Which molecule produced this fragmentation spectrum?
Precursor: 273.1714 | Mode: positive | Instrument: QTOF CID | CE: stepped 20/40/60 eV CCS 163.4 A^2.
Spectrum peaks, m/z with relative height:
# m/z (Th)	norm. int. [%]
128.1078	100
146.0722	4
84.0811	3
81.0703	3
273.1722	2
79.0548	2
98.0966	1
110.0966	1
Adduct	[M+H]+
Formula	C15H20N4O
Smiles	OCC1CCCCN1Cc1nncn1-c1ccccc1
Name	[(2R)-1-[(4-phenyl-4H-1,2,4-triazol-3-yl)methyl]piperidin-2-yl]methanol
